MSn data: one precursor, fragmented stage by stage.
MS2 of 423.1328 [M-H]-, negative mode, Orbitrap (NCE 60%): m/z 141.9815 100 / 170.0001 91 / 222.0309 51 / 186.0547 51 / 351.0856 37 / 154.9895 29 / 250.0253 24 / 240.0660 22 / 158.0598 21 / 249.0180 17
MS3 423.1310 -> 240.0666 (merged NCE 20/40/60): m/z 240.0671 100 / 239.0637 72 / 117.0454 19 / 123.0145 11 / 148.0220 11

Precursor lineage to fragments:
C20H24ClN2O6- -(C6H14ClNO3)-> C14H10NO3-
{"formula": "C20H25ClN2O6", "smiles": "C1(=O)NC(c2cc(Cl)c(O)c(OCC)c2)C(C(=O)OCC2CCCO2)=C(C)N1C"}
